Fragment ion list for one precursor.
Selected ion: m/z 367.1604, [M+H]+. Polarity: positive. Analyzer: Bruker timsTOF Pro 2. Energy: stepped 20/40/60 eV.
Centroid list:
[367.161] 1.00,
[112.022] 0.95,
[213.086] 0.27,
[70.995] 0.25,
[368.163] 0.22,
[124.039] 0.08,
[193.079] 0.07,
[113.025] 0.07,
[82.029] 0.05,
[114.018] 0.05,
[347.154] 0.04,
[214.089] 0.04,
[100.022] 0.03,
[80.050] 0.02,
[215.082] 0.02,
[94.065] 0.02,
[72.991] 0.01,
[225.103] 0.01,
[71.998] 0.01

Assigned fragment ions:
213.086 C10H14FN2S+; 124.039 C6H6NO2+; 112.022 C5H6NS+
What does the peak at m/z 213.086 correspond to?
C10H14FN2S+
Which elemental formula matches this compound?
C17H23FN4O2S
What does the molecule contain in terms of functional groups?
amide, tertiary amine, pyrrolidine, thiazole
Molecular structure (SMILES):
Cc1nc(CN2CC(F)CC2CN(C)C(=O)c2c(C)noc2C)cs1
